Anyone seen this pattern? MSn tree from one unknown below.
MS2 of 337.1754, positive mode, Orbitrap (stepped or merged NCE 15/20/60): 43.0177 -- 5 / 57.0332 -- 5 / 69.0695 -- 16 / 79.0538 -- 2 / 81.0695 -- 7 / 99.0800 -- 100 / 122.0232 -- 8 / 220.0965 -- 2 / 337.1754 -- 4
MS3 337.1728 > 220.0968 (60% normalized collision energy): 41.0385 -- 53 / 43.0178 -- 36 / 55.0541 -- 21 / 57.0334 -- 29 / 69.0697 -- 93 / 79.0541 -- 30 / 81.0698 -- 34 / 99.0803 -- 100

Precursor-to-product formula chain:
C17H25N2O5+ -(C5H11NO2)-> C12H14NO3+
Which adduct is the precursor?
[M+H]+
From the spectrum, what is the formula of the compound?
C17H24N2O5
Predicted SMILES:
COC(=O)CCCNC(=O)c1ccc(OCC2CCOCC2)nc1
